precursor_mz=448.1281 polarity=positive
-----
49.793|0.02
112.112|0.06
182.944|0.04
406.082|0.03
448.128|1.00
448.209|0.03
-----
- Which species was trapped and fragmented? [M+H]+
- Deduce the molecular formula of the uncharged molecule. C23H27BrFNO2
- How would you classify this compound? Benzene and substituted derivatives / Benzophenones
- What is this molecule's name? Ro 48-8071
- Proposed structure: C=CCN(C)CCCCCCOc1ccc(C(=O)c2ccc(Br)cc2)c(F)c1
- Which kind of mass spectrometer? Orbitrap ID-X
- CE: NCE 20
